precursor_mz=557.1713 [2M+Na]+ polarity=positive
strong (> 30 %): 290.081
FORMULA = C13H14FNO4
INSTRUMENT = Bruker timsTOF Pro 2
COLLISION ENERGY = stepped 20/40/60 eV
CCS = 220.6
